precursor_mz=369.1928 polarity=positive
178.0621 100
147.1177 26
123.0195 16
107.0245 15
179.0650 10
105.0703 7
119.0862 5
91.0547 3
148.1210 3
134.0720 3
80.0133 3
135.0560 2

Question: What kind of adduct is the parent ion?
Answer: [M+H]+
Question: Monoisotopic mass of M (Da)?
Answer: 368.1848
Question: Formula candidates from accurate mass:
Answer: C17H25FN4O4 (-1.2 ppm), C11H26FN8O3P (+1.6 ppm), C20H24N4O3 (+1.9 ppm), C19H29ClN2O3 (-3.1 ppm), C8H21F5N10O (+9.6 ppm); 60 CHNOPSFCl formulas within 10 ppm
Question: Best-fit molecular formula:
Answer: C20H24N4O3
Question: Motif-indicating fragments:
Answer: 91.0547 = benzyl/tropylium
Question: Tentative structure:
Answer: c1cc(CCNC(=O)Cn2c(=O)c(C#N)cn(CC)c2=O)ccc1C(C)C
Question: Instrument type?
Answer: Bruker timsTOF Pro 2
Question: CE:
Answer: 40 eV
Question: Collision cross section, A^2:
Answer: 188.0
